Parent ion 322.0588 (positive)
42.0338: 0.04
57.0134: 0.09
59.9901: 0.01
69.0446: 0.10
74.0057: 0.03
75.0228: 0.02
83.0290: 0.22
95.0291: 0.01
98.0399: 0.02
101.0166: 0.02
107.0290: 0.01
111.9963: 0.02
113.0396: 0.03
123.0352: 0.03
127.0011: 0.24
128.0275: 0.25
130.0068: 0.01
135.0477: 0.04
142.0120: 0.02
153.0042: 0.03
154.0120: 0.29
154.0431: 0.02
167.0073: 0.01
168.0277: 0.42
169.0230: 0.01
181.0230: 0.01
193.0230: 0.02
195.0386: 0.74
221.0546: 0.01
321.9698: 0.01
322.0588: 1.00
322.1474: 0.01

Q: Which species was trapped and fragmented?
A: [M+H]+
Q: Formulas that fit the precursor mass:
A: C13H12FN5S2 (-0.9 ppm), C12H8FN5O5 (+1.8 ppm), C10H10F3N5O2S (+2.5 ppm), C7H18Cl2N5O3P (-2.8 ppm), C10H13FN3O6P (-3.4 ppm); 36 CHNOPSFCl formulas within 5 ppm
Q: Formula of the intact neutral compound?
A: C13H12FN5S2
Q: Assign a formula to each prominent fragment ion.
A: 195.0386 C9H8FN2S+; 154.0120 C7H5FNS+; 128.0275 C4H6N3S+; 42.0338 C2H4N+
Q: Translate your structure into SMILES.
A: Fc1ccc2nc(N3CCN(c4cnsn4)CC3)sc2c1
Q: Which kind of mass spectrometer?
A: Orbitrap ID-X, MSn scans merged into one pseudo-MS2
Q: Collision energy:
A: NCE 20/40/60 merged
